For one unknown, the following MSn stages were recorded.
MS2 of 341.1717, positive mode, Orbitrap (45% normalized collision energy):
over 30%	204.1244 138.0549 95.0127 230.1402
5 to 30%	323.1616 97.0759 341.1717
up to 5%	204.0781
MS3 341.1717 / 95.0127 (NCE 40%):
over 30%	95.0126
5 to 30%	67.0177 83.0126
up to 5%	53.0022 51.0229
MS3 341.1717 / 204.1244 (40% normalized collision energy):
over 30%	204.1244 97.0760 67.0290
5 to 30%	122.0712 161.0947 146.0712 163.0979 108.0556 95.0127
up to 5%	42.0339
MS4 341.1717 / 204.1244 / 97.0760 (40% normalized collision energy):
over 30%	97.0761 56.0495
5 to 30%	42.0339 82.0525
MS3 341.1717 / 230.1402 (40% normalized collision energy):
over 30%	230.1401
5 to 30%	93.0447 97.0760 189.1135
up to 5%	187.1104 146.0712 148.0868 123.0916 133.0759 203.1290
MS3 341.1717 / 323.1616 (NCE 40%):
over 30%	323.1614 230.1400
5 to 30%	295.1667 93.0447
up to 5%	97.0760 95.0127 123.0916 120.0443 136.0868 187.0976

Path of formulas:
C17H21N6O2+, minus C12H18N6 gives C5H3O2+
C17H21N6O2+, minus C7H7NO2 gives C10H14N5+, minus C5H5N3 gives C5H9N2+
C17H21N6O2+, minus C5H5NO2 gives C12H16N5+
C17H21N6O2+, minus H2O gives C17H19N6O+
1. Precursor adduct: [M+H]+
2. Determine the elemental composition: C17H20N6O2
3. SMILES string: c1c(C)nn(-c2cc(NCCNC(=O)c3ccco3)nc(C)n2)c1C
